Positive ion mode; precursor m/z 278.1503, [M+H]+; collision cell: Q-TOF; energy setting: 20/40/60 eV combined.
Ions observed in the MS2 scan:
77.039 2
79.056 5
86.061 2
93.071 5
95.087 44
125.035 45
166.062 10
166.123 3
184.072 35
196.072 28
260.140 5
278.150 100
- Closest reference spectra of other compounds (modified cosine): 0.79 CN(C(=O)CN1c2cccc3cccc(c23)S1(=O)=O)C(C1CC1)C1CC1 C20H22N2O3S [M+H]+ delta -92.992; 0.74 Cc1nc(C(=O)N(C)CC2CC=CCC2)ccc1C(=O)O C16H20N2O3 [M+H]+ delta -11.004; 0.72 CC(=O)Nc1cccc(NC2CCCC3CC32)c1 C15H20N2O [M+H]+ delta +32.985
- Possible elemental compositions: C14H19N3O3 (+1.4 ppm), C11H20FN3O4 (-2.7 ppm), C9H20ClN7O (+4.5 ppm), C12H16FN7 (-7.6 ppm), C14H19F4N (-8.4 ppm); 11 CHNOPSFCl formulas within 10 ppm
- Based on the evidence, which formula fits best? C14H19N3O3
- Peak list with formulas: 184.072 C7H10N3O3+, 125.035 C5H5N2O2+, 95.087 C7H11+
- Translate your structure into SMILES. CN(CC1CC=CCC1)C(=O)Cn1cc(C(=O)O)cn1
